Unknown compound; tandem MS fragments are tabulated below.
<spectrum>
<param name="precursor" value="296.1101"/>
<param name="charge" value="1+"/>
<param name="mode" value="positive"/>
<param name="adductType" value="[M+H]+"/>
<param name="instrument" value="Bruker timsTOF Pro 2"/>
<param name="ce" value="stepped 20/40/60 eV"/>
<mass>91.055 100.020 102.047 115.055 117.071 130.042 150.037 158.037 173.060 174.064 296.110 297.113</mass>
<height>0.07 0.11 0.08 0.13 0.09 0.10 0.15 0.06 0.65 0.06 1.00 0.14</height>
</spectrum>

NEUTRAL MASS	295.1020
PRECURSOR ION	C15H16F2NO3+
FRAGMENTS	150.037 C5H6F2NO2+, 102.047 C8H6+, 91.055 C7H7+
FORMULA	C15H15F2NO3
RDBE	8
GROUPS	amide; alcohol; benzene ring; furan
SMILES	CCc1oc2ccccc2c1C(=O)N1CC(O)(C(F)F)C1
